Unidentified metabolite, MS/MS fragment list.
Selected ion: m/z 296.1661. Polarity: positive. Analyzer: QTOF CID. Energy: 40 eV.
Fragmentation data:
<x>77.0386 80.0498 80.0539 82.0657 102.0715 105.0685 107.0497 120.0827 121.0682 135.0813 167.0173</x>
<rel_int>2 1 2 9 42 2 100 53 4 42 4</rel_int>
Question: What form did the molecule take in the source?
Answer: [M+H]+
Question: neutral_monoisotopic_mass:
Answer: 295.1584
Question: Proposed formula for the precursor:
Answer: C16H23FNO3+
Question: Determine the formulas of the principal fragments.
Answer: 120.0827 C5H11FNO+; 107.0497 C7H7O+; 102.0715 C5H9FN+; 82.0657 C5H8N+
Question: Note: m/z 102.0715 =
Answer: C5H9FN+
Question: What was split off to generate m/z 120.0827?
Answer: C11H12O2
Question: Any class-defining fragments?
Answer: 107.0497 = hydroxybenzyl; 77.0386 = phenyl
Question: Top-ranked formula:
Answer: C16H22FNO3
Question: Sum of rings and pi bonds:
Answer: 6
Question: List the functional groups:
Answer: amide; alcohol; benzene ring; pyrrolidine
Question: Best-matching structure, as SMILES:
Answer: CCOc1ccc(CCC(=O)N2CC(F)CC2CO)cc1
Question: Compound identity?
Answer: 3-(4-ethoxyphenyl)-1-[(2S,4S)-4-fluoro-2-(hydroxymethyl)pyrrolidin-1-yl]propan-1-one
